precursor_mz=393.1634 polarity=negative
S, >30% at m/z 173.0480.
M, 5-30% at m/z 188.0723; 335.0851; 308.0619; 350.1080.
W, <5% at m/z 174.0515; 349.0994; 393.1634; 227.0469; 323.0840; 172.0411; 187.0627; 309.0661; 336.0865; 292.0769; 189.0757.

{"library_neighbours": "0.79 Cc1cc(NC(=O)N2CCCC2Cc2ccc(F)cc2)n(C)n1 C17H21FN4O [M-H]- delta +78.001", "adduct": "[M-H]-", "candidate_formulas": "C23H23FN2O3 (+3.6 ppm), C10H25F3N8O3S (-4.0 ppm), C15H30F4N2OS2 (-7.3 ppm); 109 CHNOPSFCl formulas within 10 ppm", "formula": "C23H23FN2O3", "groups": "amide, methoxy, benzene ring, pyridine, aryl fluoride", "smiles": "COc1cccc2c(=O)c(C)c(C(=O)NC(c3ccc(F)cc3)C3CCC3)[nH]c12", "instrument": "Bruker timsTOF Pro 2", "collision_energy": "40 eV", "ccs": "198.8"}
